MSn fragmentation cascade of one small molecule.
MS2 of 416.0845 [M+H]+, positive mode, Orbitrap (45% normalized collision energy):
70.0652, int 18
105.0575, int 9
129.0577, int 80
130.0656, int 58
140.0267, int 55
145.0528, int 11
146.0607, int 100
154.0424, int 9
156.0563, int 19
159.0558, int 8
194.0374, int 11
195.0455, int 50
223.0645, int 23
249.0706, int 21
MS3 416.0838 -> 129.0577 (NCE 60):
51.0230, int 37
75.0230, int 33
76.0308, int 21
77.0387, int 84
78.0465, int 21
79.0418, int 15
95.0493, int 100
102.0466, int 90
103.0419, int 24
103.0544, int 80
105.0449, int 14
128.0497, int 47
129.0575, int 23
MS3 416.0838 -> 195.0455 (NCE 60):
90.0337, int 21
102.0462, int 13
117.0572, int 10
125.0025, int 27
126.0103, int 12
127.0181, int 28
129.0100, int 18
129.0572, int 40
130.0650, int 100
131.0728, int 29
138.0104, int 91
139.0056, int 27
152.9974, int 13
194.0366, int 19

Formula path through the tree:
C20H19ClN3O3S+ -(C11H12ClN2O3S)-> C9H7N+
Formula: C20H18ClN3O3S
Smiles: CN(C1CCN(c2ccccc2Cl)C1=O)S(=O)(=O)c1cccc2cnccc12
